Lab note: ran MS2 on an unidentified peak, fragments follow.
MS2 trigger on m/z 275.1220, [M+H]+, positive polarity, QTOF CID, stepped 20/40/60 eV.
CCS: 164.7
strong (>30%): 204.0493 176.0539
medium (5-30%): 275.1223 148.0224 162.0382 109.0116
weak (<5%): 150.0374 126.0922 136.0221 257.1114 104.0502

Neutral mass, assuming [M+H]+: 275.1220 - 1.0073 = 274.1147 Da.
Filtering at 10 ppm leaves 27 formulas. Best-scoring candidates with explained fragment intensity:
C9H17F3N2O4 +2.5 ppm, 92%
C15H18N2OS +2.7 ppm, 100%
C12H16F2N2O3 +6.7 ppm, 95%
Fragments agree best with C15H18N2OS, which has 8 rings plus double bonds and a +2.7 ppm error.
Identify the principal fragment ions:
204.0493 C11H10NOS+, loss of C4H9N
176.0539 C10H10NS+, loss of C5H9NO
162.0382 C9H8NS+, loss of C6H11NO
148.0224 C8H6NS+, loss of C7H13NO
In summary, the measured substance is O=C(CCCc1nc2ccccc2s1)NCC1CC1, of composition C15H18N2OS.
